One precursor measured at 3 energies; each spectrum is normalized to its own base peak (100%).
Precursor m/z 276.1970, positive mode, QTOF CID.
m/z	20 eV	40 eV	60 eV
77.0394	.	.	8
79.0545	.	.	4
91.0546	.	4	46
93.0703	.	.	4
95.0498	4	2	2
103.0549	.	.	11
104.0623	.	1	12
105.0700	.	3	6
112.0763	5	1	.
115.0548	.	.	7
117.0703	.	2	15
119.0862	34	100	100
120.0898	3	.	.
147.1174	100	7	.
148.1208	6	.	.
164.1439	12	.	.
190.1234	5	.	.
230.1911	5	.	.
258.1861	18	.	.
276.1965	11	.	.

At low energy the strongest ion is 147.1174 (C11H15+), but at high energy 119.0862 (C9H11+) outgrows it.
Adduct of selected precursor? [M+H]+
What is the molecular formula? C17H25NO2
Record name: N-[1-(3,5-dimethylphenyl)propan-2-yl]-1-hydroxycyclopentane-1-carboxamide
What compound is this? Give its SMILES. c1(C)cc(C)cc(CC(C)NC(=O)C2(O)CCCC2)c1
